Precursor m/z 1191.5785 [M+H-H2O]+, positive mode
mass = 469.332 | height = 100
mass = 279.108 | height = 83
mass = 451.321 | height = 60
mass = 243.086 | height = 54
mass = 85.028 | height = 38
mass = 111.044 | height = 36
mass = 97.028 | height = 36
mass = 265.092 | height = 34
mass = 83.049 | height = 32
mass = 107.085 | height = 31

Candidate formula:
C57H92O27
Biosynthetic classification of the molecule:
Terpenoids / Triterpenoids
Propose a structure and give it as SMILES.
CC1OC(OC2C(OC(=O)C34CCC(C)(C)CC3C3=CCC5C6(C)CC(O)C(OC7OC(CO)C(O)C(O)C7O)C(C)(CO)C6C(O)CC5(C)C3(C)CC4)OCC(O)C2O)C(O)C(O)C1OC1OCC(O)C(OC2OCC(O)(CO)C2O)C1O
Exam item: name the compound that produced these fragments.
Butyroside A
Which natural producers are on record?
Diploknema butyracea, Argania spinosa
Which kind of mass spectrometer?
Orbitrap ID-X
Energy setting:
merged NCE 15/20/60
